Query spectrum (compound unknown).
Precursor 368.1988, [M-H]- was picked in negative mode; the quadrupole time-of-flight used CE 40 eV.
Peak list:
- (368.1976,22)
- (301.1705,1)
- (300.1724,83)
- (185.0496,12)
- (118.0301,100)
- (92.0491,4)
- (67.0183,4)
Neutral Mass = 369.2052
Fragments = 300.1724 C17H22N3O2-, 185.0496 C11H7NO2-, 118.0301 C7H4NO-, 92.0491 C6H6N-, 67.0183 C4H3O-
Formula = C21H27N3O3
Rdbe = 10
Groups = amide; tertiary amine; benzene ring; furan
Name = N-{4-[({1-[(dimethylamino)methyl]cyclopentyl}methyl)carbamoyl]phenyl}furan-2-carboxamide
Smiles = CN(C)CC1(CNC(=O)c2ccc(NC(=O)c3ccco3)cc2)CCCC1
